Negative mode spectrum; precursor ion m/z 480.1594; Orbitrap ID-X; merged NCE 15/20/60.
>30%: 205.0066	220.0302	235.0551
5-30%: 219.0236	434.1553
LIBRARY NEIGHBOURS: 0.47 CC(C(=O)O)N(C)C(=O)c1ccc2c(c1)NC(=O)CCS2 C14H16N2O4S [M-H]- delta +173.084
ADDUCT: [M+HCOO]-
NEUTRAL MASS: 435.1617
FORMULA: C24H25N3O3S
GROUPS: amide; methoxy; benzene ring; imidazole; thiazole
SMILES: CCN(Cc1ccccc1)C(=O)Cc1csc2nc(-c3ccc(OC)c(OC)c3)cn12
NAME: N-benzyl-2-[6-(3,4-dimethoxyphenyl)imidazo[2,1-b][1,3]thiazol-3-yl]-N-ethylacetamide
